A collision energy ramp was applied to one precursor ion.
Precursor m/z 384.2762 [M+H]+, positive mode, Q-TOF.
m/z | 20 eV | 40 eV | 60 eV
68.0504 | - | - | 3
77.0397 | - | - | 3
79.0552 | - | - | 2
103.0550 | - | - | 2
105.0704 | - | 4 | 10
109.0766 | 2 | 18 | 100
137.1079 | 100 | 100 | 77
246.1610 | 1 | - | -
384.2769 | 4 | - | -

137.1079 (C8H13N2+) rules the low-energy spectrum, and 109.0766 (C6H9N2+) rules the high-energy one.
Peak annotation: 137.1079 C8H13N2+, 109.0766 C6H9N2+, 105.0704 C8H9+. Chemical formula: C22H33N5O. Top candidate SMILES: CCn1nc(C)c(CNCc2cccc(CN3CCCC(C(N)=O)C3)c2)c1C.
